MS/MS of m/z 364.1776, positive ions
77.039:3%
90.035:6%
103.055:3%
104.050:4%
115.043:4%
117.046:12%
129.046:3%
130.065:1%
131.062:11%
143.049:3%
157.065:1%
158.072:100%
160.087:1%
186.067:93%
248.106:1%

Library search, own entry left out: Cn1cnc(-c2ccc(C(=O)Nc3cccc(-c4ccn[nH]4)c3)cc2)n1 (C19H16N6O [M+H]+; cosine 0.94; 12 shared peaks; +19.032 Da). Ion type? [M+H]+. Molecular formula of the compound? C20H21N5O2. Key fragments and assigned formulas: 186.067 C10H8N3O+; 158.072 C9H8N3+; 131.062 C8H7N2+; 117.046 C7H5N2+; 115.043 C8H5N+; 104.050 C7H6N+; 90.035 C6H4N+; 77.039 C6H5+. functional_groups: amide, benzene ring. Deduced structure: CCNC(=O)c1ccc(C)c(NC(=O)c2ccc(-c3ncn(C)n3)cc2)c1. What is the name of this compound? N-ethyl-4-methyl-3-[4-(1-methyl-1H-1,2,4-triazol-3-yl)benzamido]benzamide. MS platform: Bruker timsTOF Pro 2. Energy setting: 60 eV. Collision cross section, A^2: 187.7.
